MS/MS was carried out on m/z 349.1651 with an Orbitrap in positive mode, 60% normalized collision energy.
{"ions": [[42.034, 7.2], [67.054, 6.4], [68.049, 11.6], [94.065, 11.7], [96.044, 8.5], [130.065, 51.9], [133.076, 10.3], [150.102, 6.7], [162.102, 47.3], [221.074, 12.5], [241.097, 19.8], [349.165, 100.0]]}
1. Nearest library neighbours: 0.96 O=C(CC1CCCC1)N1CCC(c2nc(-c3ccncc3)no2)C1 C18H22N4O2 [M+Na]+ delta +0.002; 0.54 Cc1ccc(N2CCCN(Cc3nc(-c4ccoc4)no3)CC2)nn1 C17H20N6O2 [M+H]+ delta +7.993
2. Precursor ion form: [M+H]+
3. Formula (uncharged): C20H20N4O2
4. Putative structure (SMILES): Cc1cc(N2CC3C(=O)N(c4ccccc4)C(=O)C3C2)nc(C2CC2)n1
